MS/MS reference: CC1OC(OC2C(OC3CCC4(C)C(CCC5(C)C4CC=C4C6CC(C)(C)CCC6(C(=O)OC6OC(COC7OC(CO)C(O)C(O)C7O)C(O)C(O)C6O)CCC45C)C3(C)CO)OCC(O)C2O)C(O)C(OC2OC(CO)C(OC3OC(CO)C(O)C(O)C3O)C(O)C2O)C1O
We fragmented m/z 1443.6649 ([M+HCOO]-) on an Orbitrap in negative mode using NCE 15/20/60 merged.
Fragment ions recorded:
mz_array = [59.013, 71.013, 73.029, 85.029, 89.024, 101.024, 113.024, 423.324, 471.347];
intensity_array = [0.23, 1.00, 0.28, 0.43, 0.62, 0.93, 0.60, 0.30, 0.71];
